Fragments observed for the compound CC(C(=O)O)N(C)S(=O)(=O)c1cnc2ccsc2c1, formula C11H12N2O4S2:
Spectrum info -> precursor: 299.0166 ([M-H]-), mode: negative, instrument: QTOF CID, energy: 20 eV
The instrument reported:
m/z | int
134.007 | 19.7
197.969 | 100.0
226.996 | 41.0
299.017 | 18.1
CCS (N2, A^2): 163.4
